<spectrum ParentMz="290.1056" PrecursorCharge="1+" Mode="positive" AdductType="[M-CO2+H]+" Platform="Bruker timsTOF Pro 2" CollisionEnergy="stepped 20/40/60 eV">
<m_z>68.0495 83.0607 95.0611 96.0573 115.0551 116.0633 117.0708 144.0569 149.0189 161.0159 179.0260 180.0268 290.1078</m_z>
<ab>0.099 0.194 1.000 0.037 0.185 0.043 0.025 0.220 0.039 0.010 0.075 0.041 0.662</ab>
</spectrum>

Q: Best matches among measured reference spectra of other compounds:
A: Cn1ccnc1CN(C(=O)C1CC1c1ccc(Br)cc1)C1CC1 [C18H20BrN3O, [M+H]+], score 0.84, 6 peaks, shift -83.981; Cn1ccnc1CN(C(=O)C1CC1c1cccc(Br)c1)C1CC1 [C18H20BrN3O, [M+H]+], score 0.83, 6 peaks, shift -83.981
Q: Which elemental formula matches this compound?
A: C16H16ClN3O3
Q: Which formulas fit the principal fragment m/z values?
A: 115.0551 C9H7+, 95.0611 C5H7N2+, 83.0607 C4H7N2+
Q: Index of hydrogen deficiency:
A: 10
Q: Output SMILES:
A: c1ccc(Cl)c(C2CC2C(=O)NC(C(=O)O)c2ccnn2C)c1
